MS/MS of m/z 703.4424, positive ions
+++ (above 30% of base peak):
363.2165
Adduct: [2M+Na]+
Formula: C20H28N4O
Precursor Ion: C40H56N8NaO2+
Fragments: 363.2165 C20H28N4NaO+
Instrument: Bruker timsTOF Pro 2
Collision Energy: stepped 20/40/60 eV
Ccs: 271.6
